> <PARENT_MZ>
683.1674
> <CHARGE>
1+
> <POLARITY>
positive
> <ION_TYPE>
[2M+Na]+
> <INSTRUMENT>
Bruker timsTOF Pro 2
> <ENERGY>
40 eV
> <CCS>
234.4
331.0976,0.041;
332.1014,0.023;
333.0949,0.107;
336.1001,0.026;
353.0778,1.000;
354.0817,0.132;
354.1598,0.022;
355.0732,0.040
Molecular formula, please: C16H15ClN4O2
